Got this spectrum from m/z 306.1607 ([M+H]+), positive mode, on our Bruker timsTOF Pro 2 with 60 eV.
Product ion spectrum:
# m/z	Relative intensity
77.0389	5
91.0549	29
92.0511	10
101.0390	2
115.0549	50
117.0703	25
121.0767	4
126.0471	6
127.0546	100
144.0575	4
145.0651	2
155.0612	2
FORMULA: C19H19N3O
SMILES: N#CCCN(Cc1ccccn1)C(=O)C1CC1c1ccccc1
